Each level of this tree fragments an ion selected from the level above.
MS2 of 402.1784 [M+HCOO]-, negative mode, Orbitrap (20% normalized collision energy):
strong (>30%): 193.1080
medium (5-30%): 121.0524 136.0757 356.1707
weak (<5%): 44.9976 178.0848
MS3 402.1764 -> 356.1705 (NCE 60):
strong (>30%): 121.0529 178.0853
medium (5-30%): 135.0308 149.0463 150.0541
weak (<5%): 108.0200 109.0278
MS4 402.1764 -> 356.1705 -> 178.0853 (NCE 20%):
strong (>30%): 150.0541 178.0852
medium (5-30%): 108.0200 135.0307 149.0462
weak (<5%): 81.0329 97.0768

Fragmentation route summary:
C19H24N5O5- -(CH2O2)-> C18H22N5O3- -(C10H12NO2)-> C8H10N4O-
- Top-ranked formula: C18H23N5O3
- Translate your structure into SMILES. COc1ccc(NC(=O)Nc2cnc(OC)nc2N2CCCC2)c(C)c1
